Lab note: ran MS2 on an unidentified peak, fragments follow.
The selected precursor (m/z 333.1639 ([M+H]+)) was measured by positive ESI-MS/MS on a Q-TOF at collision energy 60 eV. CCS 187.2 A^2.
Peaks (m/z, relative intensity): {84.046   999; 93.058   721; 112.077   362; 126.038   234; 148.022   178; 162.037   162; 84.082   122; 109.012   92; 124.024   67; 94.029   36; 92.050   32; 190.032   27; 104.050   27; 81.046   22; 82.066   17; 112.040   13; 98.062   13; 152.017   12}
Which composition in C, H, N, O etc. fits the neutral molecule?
C18H24N2O2S
RDBE:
8
Notes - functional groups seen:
amide, lactam, thioether, benzene ring
Assigned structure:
CCN1CC(C(=O)Nc2ccccc2SC2CCCC2)CC1=O
Common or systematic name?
N-[2-(cyclopentylsulfanyl)phenyl]-1-ethyl-5-oxopyrrolidine-3-carboxamide
